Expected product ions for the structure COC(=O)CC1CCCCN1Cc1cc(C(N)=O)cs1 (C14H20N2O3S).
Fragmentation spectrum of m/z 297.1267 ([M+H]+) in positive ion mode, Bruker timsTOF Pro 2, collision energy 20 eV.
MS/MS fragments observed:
+++ [>30%] at m/z 140.017 [C6H6NOS+],223.091 [C11H15N2OS+],297.128 [C14H21N2O3S+].
++ [5-30%] at m/z 156.103 [C8H14NO2+].
+ [<5%] at m/z 113.006 [C5H5OS+].
Collision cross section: 168.1
